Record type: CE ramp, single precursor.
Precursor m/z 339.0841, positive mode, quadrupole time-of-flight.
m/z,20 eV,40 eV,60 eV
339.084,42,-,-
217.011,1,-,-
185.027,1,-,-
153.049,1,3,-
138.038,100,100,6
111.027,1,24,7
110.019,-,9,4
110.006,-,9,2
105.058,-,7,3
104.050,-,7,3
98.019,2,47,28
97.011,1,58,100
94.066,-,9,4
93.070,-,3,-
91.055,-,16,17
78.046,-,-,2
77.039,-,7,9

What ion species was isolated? [M+H]+. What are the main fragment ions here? 138.038 C7H8NS+, 111.027 C6H7S+, 91.055 C7H7+. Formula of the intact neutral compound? C15H18N2O3S2. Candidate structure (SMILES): COc1ccc(C)cc1S(=O)(=O)NCc1nc(C2CC2)cs1.
